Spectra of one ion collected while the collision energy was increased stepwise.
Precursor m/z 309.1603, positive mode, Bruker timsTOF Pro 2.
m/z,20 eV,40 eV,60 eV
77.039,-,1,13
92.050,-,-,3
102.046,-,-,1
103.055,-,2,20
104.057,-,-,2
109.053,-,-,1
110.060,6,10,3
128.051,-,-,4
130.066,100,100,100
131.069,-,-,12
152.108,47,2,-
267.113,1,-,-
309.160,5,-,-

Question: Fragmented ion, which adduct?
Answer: [M+H]+
Question: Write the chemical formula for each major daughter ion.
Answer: 152.108 C9H14NO+; 130.066 C9H8N+; 103.055 C8H7+; 77.039 C6H5+
Question: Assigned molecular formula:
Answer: C19H20N2O2
Question: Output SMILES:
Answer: CCCOc1ccccc1NC(=O)Cc1c[nH]c2ccccc12
